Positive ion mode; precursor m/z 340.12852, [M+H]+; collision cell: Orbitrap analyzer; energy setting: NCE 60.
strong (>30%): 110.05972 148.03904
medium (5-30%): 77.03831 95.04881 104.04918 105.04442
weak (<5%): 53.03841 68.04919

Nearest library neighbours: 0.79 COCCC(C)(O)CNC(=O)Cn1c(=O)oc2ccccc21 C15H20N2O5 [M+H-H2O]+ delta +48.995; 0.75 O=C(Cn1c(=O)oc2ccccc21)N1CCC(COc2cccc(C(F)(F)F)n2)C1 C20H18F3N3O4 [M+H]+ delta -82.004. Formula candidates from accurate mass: C18H17N3O4 (-2.0 ppm), C19H18FN3S (+2.1 ppm), C12H22ClN3O6 (+4.5 ppm); 32 CHNOPSFCl formulas within 5 ppm. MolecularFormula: C18H17N3O4. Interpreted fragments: 148.03904 C8H6NO2+, 110.05972 C6H8NO+, 104.04918 C7H6N+, 77.03831 C6H5+, 68.04919 C4H6N+. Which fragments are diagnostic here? 77.03831 = phenyl. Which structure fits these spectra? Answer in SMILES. Cc1cc(OC2CN(C(=O)Cn3c(=O)oc4ccccc43)C2)ccn1.
